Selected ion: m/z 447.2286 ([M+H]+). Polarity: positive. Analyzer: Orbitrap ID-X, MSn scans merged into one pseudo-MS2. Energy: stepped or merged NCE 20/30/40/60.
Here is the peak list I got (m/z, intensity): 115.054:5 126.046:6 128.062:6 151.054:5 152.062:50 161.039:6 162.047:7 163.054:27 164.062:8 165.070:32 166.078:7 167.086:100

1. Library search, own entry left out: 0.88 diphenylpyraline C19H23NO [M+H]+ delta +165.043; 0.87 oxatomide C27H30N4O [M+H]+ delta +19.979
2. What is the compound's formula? C27H30N2O4
3. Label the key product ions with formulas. 167.086 C13H11+, 166.078 C13H10+, 165.070 C13H9+, 164.062 C13H8+, 163.054 C13H7+, 162.047 C13H6+, 161.039 C13H5+, 152.062 C12H8+
4. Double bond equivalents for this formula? 14
5. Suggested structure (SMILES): CCOC(=O)C12CCCC=C1N(Cc1ccc(-c3ccccc3)cc1)C(=O)C2CC(=O)NC
6. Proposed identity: Fumarate hydratase-IN-1
